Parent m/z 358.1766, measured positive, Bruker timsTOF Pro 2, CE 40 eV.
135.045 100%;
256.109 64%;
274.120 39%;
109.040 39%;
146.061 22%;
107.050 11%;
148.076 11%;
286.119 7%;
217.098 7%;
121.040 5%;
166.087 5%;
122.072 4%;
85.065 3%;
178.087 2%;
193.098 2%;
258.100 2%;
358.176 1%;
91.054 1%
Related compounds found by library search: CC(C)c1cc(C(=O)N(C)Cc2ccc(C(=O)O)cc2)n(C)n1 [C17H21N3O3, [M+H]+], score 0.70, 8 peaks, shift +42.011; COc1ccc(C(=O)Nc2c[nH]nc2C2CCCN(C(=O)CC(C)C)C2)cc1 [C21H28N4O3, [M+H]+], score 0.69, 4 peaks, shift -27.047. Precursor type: [M+H]+. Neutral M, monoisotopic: 357.1689. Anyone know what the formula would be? C19H23N3O4. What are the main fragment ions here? 274.120 C14H16N3O3+, 256.109 C14H14N3O2+, 146.061 C9H8NO+, 135.045 C8H7O2+, 109.040 C5H5N2O+. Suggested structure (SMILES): Cc1c(C(=O)N(C)Cc2ccc(C(=O)O)cc2)cnn1C1CCOCC1.
